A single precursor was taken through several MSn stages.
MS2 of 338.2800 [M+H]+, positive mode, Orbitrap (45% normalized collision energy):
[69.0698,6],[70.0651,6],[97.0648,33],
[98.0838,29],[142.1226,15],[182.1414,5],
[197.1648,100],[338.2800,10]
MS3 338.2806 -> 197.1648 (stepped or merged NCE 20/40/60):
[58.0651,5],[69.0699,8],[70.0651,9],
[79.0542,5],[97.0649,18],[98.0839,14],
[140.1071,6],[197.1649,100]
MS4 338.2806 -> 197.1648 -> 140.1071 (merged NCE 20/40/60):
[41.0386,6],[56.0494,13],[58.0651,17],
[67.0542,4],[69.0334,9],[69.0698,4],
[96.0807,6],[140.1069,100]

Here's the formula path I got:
C19H36N3O2+ -(C8H15NO)-> C11H21N2O+ -(C3H7N)-> C8H14NO+
{"formula": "C19H35N3O2", "smiles": "CC1CCCC(NC(=O)CN2CCN(CCC3CCOC3)CC2)C1"}
